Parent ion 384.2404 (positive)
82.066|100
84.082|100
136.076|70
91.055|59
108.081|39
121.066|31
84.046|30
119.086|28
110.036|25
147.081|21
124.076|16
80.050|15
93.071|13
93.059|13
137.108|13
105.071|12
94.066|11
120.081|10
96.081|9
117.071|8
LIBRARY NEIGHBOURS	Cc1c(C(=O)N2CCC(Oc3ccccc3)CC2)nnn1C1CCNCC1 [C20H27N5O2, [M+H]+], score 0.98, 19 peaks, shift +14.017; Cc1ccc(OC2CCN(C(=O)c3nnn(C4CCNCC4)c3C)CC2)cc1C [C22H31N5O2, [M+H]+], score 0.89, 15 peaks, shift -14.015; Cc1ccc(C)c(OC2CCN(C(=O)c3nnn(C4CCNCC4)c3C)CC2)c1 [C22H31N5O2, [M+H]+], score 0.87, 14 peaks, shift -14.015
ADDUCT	[M+H]+
FORMULA	C21H29N5O2
PRECURSOR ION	C21H30N5O2+
FRAGMENTS	147.081 C10H11O+, 121.066 C8H9O+, 119.086 C9H11+, 110.036 C4H4N3O+, 91.055 C7H7+, 84.082 C5H10N+, 84.046 C4H6NO+, 82.066 C5H8N+
SMILES	C1(n2nnc(C(=O)N3CCC(Oc4ccc(C)cc4)CC3)c2C)CCNCC1
NAME	4-{5-methyl-4-[4-(4-methylphenoxy)piperidine-1-carbonyl]-1H-1,2,3-triazol-1-yl}piperidine
INSTRUMENT	Bruker timsTOF Pro 2
COLLISION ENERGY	60 eV
CCS	214.7
